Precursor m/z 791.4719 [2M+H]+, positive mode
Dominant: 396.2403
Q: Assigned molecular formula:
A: C22H29N5O2
Q: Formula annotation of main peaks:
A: 396.2403 C22H30N5O2+
Q: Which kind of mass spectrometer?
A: Bruker timsTOF Pro 2
Q: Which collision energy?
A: 20 eV
Q: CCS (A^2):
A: 282.8
